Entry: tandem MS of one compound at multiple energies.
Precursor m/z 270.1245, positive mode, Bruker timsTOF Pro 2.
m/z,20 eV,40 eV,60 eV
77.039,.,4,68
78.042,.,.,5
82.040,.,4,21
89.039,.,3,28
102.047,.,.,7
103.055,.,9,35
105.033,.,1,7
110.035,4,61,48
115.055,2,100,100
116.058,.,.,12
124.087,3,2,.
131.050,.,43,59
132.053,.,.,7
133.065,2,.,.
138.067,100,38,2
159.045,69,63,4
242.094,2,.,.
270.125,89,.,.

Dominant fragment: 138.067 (C6H8N3O+) at low energy, 115.055 (C9H7+) at high energy.
1. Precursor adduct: [M+H]+
2. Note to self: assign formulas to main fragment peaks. 159.045 C10H7O2+; 138.067 C6H8N3O+; 131.050 C9H7O+; 115.055 C9H7+; 110.035 C4H4N3O+; 103.055 C8H7+; 89.039 C7H5+; 82.040 C3H4N3+
3. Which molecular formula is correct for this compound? C15H15N3O2
4. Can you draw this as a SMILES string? CCn1nccc1NC(=O)C1=Cc2ccccc2OC1
5. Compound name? N-(1-ethyl-1H-pyrazol-5-yl)-2H-chromene-3-carboxamide
